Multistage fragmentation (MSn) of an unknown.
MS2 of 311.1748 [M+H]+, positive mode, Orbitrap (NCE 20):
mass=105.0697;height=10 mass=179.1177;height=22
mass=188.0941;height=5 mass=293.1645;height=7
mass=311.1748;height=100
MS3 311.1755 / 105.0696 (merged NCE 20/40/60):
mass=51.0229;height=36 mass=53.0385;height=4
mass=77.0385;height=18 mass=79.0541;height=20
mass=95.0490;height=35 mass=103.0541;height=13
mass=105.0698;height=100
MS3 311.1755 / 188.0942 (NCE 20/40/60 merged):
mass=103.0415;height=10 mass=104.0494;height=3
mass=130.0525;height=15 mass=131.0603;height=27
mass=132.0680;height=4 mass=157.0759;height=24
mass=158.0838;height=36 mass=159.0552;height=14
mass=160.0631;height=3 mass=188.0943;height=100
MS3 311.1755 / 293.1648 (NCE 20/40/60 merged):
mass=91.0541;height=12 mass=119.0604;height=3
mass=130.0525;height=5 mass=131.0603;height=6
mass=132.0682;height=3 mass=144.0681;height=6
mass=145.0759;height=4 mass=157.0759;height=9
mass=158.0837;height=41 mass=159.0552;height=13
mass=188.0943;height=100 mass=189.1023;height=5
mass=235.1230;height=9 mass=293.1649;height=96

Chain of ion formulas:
C19H23N2O2+, minus C11H14N2O2 gives C8H9+
C19H23N2O2+, minus C8H11O gives C11H12N2O+
C19H23N2O2+, minus H2O gives C19H21N2O+
FORMULA: C19H22N2O2
SMILES: O=C(CCc1ccccc1)Nc1ccccc1N1CCOCC1
